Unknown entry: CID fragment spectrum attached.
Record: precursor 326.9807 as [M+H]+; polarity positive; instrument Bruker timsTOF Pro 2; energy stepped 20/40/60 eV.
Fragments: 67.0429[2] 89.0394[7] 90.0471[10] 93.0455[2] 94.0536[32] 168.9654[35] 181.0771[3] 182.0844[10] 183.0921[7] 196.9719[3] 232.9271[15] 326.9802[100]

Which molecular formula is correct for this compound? C12H11BrN2O2S. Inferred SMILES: Cc1cccc(S(=O)(=O)Nc2ccccn2)c1Br. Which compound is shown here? 2-bromo-3-methyl-N-(pyridin-2-yl)benzene-1-sulfonamide.
